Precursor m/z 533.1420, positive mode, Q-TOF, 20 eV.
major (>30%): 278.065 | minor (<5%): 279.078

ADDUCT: [2M+Na]+
NEUTRAL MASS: 255.0756
FORMULA: C12H9N5O2
FRAGMENTS: 278.065 C12H9N5NaO2+
